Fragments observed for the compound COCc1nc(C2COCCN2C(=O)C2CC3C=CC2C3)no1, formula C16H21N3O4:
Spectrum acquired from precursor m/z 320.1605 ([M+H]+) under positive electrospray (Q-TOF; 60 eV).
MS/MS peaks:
77.039|22[C6H5+] 79.054|2[C6H7+] 86.061|100[C4H8NO+] 91.055|20[C7H7+] 93.070|19[C7H9+]
CCS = 175.6
